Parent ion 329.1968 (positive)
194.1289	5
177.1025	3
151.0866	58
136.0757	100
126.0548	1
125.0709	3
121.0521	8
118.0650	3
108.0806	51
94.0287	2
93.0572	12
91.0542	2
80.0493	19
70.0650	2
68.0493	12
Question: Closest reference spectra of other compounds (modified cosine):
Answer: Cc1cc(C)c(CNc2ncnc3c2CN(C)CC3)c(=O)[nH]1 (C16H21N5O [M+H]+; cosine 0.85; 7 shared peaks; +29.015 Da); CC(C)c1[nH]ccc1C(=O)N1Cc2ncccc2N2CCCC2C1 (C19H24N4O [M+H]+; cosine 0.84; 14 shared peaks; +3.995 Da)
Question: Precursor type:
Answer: [M+H]+
Question: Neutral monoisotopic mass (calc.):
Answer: 328.1899
Question: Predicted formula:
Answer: C18H24N4O2
Question: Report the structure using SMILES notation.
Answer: COc1ccnc(N2CCN(C(=O)c3cc[nH]c3C(C)C)CC2)c1
Question: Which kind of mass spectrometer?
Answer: Orbitrap ID-X
Question: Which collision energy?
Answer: 60% (normalized)
